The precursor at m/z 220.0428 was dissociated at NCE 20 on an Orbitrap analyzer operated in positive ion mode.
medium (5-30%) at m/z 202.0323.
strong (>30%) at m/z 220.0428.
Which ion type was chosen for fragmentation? [M+H]+. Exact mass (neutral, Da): 219.0354. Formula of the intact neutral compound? C11H9NO2S. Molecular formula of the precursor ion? C11H10NO2S+. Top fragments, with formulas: 202.0323 C11H8NOS+. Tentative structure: n1c(C)sc(-c2ccccc2)c1C(=O)O.
